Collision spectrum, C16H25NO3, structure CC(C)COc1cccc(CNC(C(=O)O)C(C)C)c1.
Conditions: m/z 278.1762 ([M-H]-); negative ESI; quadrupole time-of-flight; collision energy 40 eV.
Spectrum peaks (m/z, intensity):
**30-100%** 106.044
**5-30%** 163.113
**0-5%** 149.096 / 160.078 / 176.107 / 278.173
